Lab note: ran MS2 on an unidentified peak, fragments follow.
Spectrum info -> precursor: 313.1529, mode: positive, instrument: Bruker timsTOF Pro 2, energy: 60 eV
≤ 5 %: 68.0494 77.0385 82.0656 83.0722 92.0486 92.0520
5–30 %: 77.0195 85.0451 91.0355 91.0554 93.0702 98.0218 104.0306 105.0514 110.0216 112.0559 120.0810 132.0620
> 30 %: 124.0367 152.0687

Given [M+H-CH3OH]+, one obtains M = 313.1529 + 31.0189 = 344.1718 Da.
Within 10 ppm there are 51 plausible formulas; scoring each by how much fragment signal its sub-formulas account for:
C12H21FN8O3 -0.7 ppm, 91%
C14H24F4N2O3 -1.4 ppm, 94%
C17H23F3N2O2 +2.0 ppm, 100%
C14H27F3N2O2S -7.8 ppm, 94%
Looks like C17H23F3N2O2 is the answer: fragments fit, +2.0 ppm, RDBE 6.
Main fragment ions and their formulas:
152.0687 C6H9F3N+, loss of C10H11NO
132.0620 C6H8F2N+, loss of C10H12FNO
124.0367 C4H5F3N+, loss of C12H15NO
110.0216 C3H3F3N+, loss of C13H17NO
104.0306 C4H4F2N+, loss of C12H16FNO
93.0702 C7H9+, loss of C9H11F3N2O
77.0195 C3H3F2+, loss of C13H17FN2O
Substructures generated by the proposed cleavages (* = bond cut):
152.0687 *C1CCC(C(F)(F)F)N(*)C1
The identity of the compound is COCc1ccc(CNC2CCC(C(F)(F)F)N(C(C)=O)C2)cc1, formula C17H23F3N2O2.
